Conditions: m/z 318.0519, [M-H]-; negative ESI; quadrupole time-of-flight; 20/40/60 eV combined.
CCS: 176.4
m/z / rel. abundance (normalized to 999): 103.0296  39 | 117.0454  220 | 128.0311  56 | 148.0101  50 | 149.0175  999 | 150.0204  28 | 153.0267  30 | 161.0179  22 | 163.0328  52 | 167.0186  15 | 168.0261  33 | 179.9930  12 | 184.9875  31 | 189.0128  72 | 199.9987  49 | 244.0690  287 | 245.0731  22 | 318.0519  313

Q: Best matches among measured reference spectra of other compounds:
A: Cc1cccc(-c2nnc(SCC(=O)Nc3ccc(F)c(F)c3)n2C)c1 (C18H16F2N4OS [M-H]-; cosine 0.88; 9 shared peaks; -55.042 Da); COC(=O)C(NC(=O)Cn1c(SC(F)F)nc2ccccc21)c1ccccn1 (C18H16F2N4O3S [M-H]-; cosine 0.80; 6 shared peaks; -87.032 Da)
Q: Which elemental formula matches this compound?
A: C15H11F2N3OS
Q: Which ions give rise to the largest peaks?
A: 189.0128 C9H5N2OS-; 163.0328 C8H7N2S-; 149.0175 C7H5N2S-; 128.0311 C6H4F2N-; 117.0454 C7H5N2-
Q: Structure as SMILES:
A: O=C(CSc1ncc2ccccn12)Nc1ccc(F)c(F)c1
